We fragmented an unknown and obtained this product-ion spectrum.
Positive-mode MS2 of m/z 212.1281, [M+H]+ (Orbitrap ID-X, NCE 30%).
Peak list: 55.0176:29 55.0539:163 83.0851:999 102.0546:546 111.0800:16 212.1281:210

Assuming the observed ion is [M+H]+, M is 212.1281 - 1.0073 = 211.1208 Da.
Against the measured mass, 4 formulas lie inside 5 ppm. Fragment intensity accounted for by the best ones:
C11H17NO3 -0.1 ppm, 100%
C9H19F2NS +0.9 ppm, 66%
C6H18ClN5O +4.0 ppm, 0%
C5H18N5O2P +4.8 ppm, 41%
Peak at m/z 102.0546: consistent with C4H8NO2+ from C11H17NO3, impossible for C9H19F2NS.
Fragment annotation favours C11H17NO3, with a -0.1 ppm error and RDBE of 4.
Here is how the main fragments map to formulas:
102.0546 C4H8NO2+, loss of C7H10O
83.0851 C6H11+, loss of C5H7NO3
55.0539 C4H7+, loss of C7H11NO3
Fragment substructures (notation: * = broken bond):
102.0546 *N1CC(C(=O)O)C1
83.0851 *C1CCCCC1
Taken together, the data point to 1-cyclohexanecarbonylazetidine-3-carboxylic acid (C11H17NO3; O=C(O)C1CN(C(=O)C2CCCCC2)C1).
